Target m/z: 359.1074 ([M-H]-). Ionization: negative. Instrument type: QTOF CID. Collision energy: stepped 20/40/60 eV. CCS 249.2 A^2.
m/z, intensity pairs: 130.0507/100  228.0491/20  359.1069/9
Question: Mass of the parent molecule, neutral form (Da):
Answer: 360.1144
Question: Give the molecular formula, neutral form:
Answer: C18H20N2O4S
Question: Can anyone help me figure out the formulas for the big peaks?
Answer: 228.0491 C13H10NOS-, 130.0507 C5H8NO3-
Question: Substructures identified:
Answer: carboxylic acid; amide; benzene ring; morpholine; thiazole
Question: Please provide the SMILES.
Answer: Cc1ccc(-c2nc(C)sc2CC(=O)N2CCOC(C(=O)O)C2)cc1
